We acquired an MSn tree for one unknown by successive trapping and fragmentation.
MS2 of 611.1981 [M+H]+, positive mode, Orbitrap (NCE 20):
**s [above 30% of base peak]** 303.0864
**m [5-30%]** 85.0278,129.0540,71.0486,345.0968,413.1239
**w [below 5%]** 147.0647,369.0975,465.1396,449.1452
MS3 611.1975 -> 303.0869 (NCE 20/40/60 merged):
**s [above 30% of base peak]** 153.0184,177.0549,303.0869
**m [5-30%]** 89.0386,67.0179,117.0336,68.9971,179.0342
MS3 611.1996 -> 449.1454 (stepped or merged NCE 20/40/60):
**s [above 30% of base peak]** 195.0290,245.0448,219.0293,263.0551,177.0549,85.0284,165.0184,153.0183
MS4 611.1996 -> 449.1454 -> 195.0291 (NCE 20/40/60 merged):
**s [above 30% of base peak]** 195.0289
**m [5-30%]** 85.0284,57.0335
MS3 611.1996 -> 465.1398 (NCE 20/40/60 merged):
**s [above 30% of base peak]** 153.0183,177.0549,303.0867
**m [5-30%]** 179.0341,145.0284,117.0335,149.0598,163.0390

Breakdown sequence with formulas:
C28H35O15+ -(C12H20O9)-> C16H15O6+
C28H35O15+ -(C6H10O5)-> C22H25O10+ -(C13H18O5)-> C9H7O5+
C28H35O15+ -(C6H10O4)-> C22H25O11+
FORMULA	C28H34O15
SMILES	COc1ccc(C2CC(=O)c3c(O)cc(OC4OC(COC5OC(C)C(O)C(O)C5O)C(O)C(O)C4O)cc3O2)cc1O
NAME	hesperidin
REPORTED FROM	Citrus reticulata, Citrus deliciosa and others
